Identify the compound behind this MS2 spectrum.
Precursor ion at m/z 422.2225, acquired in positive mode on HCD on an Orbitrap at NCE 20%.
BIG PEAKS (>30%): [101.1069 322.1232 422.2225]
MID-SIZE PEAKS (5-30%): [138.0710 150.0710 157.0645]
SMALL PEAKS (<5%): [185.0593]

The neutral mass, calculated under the [M+H]+ assumption, is 422.2225 - 1.0073 = 421.2152 Da.
5 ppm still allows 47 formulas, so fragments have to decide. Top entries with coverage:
C25H28FN3O2 -3.2 ppm, 100%
C16H30F2N7O2P -3.4 ppm, 100%
C17H30ClF2N7O -3.8 ppm, 97%
Tied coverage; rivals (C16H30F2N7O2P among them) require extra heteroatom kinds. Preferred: C25H28FN3O2, -3.2 ppm, RDBE 13.
Sub-formulas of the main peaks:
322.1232 C20H17FNO2+, loss of C5H12N2
185.0593 C12H9O2+, loss of C13H20FN3
157.0645 C11H9O+, loss of C14H20FN3O
150.0710 C9H9FN+, loss of C16H20N2O2
138.0710 C8H9FN+, loss of C17H20N2O2
101.1069 C5H13N2+, loss of C20H16FNO2
Explained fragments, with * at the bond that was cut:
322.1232 *C(CNC(=O)COc1ccc2ccccc2c1)c1ccc(F)cc1
185.0593 *C(=O)COc1ccc2ccccc2c1
157.0645 *COc1ccc2ccccc2c1
138.0710 *NCC(*)c1ccc(F)cc1
Record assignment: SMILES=CN1CCN(C(CNC(=O)COc2ccc3ccccc3c2)c2ccc(F)cc2)CC1; formula=C25H28FN3O2
